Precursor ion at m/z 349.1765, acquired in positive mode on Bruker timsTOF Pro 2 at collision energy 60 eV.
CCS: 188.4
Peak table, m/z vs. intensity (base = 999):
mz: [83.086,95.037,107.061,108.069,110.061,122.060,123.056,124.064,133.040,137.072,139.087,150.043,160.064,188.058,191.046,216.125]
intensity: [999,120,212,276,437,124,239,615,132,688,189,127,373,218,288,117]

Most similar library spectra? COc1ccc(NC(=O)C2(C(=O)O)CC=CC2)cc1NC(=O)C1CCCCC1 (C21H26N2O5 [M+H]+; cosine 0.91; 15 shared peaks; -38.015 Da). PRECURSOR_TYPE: [M+H]+. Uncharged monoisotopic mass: 348.1685. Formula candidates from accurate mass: C11H24N8O3S (0.0 ppm), C19H28N2S2 (-0.5 ppm), C15H25FN2O6 (-1.3 ppm), C18H24N2O5 (+2.0 ppm), C23H24O3 (-9.5 ppm); 54 CHNOPSFCl formulas within 10 ppm. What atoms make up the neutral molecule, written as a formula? C18H24N2O5. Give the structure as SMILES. COc1ccc(NC(=O)C(C)C(=O)O)cc1NC(=O)C1CCCCC1.
